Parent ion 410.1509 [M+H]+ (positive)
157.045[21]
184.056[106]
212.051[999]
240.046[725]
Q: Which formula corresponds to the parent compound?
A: C22H20FN3O4
Q: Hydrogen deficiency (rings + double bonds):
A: 14
Q: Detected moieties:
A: amide, alcohol, benzene ring, piperazine, aryl fluoride
Q: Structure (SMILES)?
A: O=C(c1ccc(-c2nc3ccc(F)cc3o2)cc1)N1CCN(C(=O)C2(O)CC2)CC1
Q: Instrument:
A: Orbitrap ID-X
Q: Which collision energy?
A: NCE 60%
